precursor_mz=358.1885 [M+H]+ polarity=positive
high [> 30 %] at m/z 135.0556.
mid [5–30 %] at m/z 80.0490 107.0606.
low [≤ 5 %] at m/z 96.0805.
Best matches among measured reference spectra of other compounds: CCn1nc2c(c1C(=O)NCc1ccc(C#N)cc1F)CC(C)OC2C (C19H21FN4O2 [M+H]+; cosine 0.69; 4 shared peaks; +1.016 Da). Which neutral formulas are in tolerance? C18H23N5O3 (+3.2 ppm), C16H25F2N5S (+3.8 ppm), C17H27NO7 (+6.9 ppm); 44 CHNOPSFCl formulas within 10 ppm. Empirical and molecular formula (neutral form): C18H23N5O3. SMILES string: O=C(c1cnn2c1CCC2)N1CCCC(O)(Cc2nc(C3CC3)no2)C1. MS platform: Bruker timsTOF Pro 2. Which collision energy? 60 eV. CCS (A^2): 185.1.
